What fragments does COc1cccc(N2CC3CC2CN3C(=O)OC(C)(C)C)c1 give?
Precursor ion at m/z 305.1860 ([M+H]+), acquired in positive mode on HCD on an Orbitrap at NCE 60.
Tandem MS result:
Tall (>30%): m/z 82.0650,188.1071,80.0494
Medium (5-30%): m/z 136.0757,147.0679,162.0914,173.0837,56.0494,57.0698,205.1338,134.0600,160.0757,186.0914,123.0678,67.0416,55.0542
